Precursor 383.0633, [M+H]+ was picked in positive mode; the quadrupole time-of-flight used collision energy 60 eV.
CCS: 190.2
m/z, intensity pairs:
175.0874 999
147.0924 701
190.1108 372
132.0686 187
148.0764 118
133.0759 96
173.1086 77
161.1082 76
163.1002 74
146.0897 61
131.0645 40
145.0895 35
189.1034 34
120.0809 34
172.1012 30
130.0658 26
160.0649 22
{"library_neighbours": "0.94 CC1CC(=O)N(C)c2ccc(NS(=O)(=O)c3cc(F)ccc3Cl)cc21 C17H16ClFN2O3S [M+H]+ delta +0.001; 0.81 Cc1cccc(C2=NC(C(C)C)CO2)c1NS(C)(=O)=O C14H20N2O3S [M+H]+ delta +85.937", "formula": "C17H16ClFN2O3S", "fragments": "133.0759 C8H9N2+, 132.0686 C8H8N2+, 120.0809 C8H10N+", "smiles": "CC1CC(=O)N(C)c2ccc(NS(=O)(=O)c3ccc(Cl)c(F)c3)cc21"}
